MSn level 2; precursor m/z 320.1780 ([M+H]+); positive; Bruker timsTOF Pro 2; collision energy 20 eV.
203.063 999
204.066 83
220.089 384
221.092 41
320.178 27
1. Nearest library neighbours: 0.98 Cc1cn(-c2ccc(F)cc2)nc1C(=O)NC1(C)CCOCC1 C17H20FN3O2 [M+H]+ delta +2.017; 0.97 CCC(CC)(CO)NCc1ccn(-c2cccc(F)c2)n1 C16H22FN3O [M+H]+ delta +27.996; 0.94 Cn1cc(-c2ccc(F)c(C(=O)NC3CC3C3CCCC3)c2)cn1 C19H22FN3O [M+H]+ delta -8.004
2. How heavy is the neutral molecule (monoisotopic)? 319.1696
3. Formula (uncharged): C17H22FN3O2
4. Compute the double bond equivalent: 8
5. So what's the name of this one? 1-(4-fluorophenyl)-N-(1-hydroxy-2-methylpentan-2-yl)-4-methyl-1H-pyrazole-3-carboxamide
6. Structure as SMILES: CCCC(C)(CO)NC(=O)c1nn(-c2ccc(F)cc2)cc1C
